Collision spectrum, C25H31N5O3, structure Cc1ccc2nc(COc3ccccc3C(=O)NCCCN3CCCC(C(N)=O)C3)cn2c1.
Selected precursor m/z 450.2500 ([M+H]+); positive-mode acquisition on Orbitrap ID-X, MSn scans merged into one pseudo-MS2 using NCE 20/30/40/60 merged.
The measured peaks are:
# intense [above 30% of base peak]
119.060, 145.076
# moderate [5-30%]
65.039, 92.049, 110.060, 265.097, 450.250
# faint [below 5%]
121.028, 239.118, 322.155
